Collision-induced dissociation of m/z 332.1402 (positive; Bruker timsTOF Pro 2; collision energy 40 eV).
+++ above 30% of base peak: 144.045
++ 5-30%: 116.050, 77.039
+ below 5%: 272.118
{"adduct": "[M+H]+", "formula": "C20H17N3O2", "fragments": "144.045 C9H6NO+, 116.050 C8H6N+, 77.039 C6H5+", "smiles": "Cc1cc2cc(NC(=O)c3c(-c4ccccc4)noc3C)ccc2[nH]1"}
